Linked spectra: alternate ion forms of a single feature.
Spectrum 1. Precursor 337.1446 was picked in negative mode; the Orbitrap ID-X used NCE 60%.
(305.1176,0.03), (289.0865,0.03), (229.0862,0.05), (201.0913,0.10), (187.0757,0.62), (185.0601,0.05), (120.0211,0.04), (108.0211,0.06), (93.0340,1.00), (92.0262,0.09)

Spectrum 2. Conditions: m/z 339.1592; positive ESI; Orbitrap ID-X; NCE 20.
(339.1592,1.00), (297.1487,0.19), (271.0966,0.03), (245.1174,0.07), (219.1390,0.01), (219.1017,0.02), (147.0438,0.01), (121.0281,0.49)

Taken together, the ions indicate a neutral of 338.1519 from 337.1446 as [M-H]-, 338.1519 from 339.1592 as [M+H]+.
- Write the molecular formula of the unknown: C21H22O4
- Annotate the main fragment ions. from the [M+H]+ precursor, 297.1487 C19H21O3+; 245.1174 C15H17O3+; 121.0281 C7H5O2+
- So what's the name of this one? Licochalcone E
- Annotation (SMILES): C=C(C)C(C)c1cc(C=CC(=O)c2ccc(O)cc2)c(OC)cc1O
